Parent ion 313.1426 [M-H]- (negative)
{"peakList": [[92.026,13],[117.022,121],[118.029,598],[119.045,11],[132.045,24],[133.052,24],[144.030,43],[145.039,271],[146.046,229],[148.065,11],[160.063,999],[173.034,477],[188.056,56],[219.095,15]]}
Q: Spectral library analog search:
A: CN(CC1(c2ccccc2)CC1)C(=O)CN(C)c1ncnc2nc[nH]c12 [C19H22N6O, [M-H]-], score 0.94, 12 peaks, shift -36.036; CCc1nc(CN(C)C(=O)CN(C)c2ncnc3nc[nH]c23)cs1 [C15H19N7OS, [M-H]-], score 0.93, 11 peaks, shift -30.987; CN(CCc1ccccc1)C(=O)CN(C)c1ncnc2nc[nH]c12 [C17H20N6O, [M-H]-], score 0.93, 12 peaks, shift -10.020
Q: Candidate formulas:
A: C15H18N6O2 (+2.4 ppm), C11H24ClFN4O3 (-7.1 ppm), C23H19F (+8.9 ppm), C15H20F6 (+9.4 ppm); 41 CHNOPSFCl formulas within 10 ppm
Q: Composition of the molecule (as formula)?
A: C15H18N6O2
Q: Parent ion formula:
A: C15H17N6O2-
Q: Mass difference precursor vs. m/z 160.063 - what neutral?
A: C8H11NO2
Q: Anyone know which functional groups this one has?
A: amide; furan; imidazole; pyrimidine
Q: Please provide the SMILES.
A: c12ncnc(N(C)CC(=O)N(C)Cc3ccoc3C)c1[nH]cn2
Q: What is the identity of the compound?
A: N-methyl-2-[methyl(7H-purin-6-yl)amino]-N-[(2-methylfuran-3-yl)methyl]acetamide
Q: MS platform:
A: Bruker timsTOF Pro 2
Q: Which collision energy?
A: 40 eV
Q: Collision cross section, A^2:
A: 173.0
